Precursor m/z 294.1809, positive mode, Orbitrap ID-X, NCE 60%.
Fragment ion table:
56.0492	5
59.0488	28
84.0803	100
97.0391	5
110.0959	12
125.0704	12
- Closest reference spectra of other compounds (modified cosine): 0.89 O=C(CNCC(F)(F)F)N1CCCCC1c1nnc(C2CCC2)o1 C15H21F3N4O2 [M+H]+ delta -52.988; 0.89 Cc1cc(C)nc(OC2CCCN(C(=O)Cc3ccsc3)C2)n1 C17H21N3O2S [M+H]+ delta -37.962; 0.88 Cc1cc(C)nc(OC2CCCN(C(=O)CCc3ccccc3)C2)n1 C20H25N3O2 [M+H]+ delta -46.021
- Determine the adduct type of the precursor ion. [M+H]+
- What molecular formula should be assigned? C15H23N3O3
- Deduce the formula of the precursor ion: C15H24N3O3+
- How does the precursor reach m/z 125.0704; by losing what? C9H15NO2
- Identify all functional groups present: amide; methoxy; piperidine
- In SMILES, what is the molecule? COC(C)C(=O)N1CCCCC1c1nnc(C2CCC2)o1
